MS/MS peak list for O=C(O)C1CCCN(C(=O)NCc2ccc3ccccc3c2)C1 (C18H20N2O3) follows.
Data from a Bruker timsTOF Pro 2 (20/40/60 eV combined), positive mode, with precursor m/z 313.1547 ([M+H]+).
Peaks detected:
141.071 100
130.087 64
84.081 41
112.076 26
313.155 20
115.055 20
156.066 6
128.071 4
295.144 2
Collision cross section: 175.2
